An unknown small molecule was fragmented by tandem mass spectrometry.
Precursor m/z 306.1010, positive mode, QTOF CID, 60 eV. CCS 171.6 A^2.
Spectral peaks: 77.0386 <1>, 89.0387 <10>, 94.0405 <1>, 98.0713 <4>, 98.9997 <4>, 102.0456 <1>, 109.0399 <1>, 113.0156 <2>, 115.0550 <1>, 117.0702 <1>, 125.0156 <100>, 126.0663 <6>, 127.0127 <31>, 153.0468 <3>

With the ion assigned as [M+H]+, the free molecule has mass 306.1010 - 1.0073 = 305.0937.
formula_candidates=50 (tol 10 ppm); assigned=C15H16ClN3O2; error=+2.0 ppm; rdbe=9
My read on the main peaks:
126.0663 C5H8N3O+, loss of C10H9ClO
125.0156 C7H6Cl+, loss of C8H11N3O2; chlorobenzyl
98.0713 C4H8N3+, loss of C11H9ClO2
Here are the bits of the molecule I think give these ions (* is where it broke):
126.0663 *Nc1nccn(C)c1=O
Everything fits Cn1ccnc(NC(=O)C(C)(C)c2cccc(Cl)c2)c1=O, a C15H16ClN3O2 molecule.
